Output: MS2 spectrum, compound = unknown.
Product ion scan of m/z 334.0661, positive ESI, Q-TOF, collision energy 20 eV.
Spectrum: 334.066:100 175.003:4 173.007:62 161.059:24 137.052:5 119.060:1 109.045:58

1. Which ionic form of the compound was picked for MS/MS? [M+H]+
2. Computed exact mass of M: 333.0583
3. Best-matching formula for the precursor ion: C15H13FN3O3S+
4. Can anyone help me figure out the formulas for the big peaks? 173.007 C7H6FO2S+, 109.045 C7H6F+
5. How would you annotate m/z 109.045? C7H6F+
6. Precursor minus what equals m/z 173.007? C8H7N3O
7. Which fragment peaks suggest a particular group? 109.045 = fluorobenzyl
8. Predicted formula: C15H12FN3O3S
9. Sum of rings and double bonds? 11
10. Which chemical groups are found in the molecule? sulfonamide, benzene ring, aryl fluoride
11. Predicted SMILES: Cc1cc(F)cc(S(=O)(=O)Nc2nnc(-c3ccccc3)o2)c1
